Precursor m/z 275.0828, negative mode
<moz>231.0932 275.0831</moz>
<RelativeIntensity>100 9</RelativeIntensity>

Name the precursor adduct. [M-H]-. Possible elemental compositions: C17H12N2O2 (+0.7 ppm), C10H12N8S (-1.8 ppm), C9H16N4O4S (+3.1 ppm), C7H18FN2O6P (+5.2 ppm), C10H17FN4S2 (+8.0 ppm); 35 CHNOPSFCl formulas within 10 ppm. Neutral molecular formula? C17H12N2O2. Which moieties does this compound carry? carboxylic acid, benzene ring, pyridine. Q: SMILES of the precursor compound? C(=O)(O)c1ccc2nc(C=Cc3cccnc3)ccc2c1. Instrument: Bruker timsTOF Pro 2. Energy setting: stepped 20/40/60 eV. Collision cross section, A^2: 176.6.
